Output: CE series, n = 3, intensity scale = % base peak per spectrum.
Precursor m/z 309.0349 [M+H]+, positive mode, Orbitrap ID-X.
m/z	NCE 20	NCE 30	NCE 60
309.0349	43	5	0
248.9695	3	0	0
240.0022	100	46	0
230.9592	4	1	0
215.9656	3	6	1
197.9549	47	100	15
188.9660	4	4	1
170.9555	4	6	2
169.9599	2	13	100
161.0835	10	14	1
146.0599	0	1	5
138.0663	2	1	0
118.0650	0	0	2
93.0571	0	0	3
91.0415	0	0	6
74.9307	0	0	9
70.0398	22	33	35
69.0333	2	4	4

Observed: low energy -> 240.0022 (C10H11BrNO+) base peak; high energy -> 169.9599 (C6H5BrN+) base peak.
1. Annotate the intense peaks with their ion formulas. 240.0022 C10H11BrNO+, 197.9549 C7H5BrNO+, 169.9599 C6H5BrN+, 161.0835 C10H11NO+, 70.0398 C2H4N3+
2. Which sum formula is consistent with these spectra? C12H13BrN4O
3. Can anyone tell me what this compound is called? N-(4-bromophenyl)-3-(1H-1,2,4-triazol-1-yl)butanamide
4. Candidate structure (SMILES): CC(CC(=O)Nc1ccc(Br)cc1)n1cncn1
